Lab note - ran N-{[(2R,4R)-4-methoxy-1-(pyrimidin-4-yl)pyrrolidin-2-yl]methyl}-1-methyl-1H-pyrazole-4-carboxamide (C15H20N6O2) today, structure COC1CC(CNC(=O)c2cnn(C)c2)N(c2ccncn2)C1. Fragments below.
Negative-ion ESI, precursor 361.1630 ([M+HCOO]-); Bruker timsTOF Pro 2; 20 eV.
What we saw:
MID-SIZE PEAKS [5 to 30%]: [124.0522 [C5H6N3O-]]
BIG PEAKS [over 30%]: [283.1336 [C14H15N6O-] 315.1556 [C15H19N6O2-]]
